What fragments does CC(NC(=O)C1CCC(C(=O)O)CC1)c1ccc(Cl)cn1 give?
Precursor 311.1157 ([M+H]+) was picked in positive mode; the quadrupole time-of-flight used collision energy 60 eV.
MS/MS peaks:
[
76.0189, 0.043 [C5H2N+]
77.0393, 0.122 [C6H5+]
78.0343, 0.053 [C5H4N+]
79.0549, 0.396 [C6H7+]
81.0705, 1.000 [C6H9+]
104.0500, 0.174 [C7H6N+]
111.9953, 0.288 [C5H3ClN+]
114.0112, 0.030 [C5H5ClN+]
140.0266, 0.884 [C7H7ClN+]
]
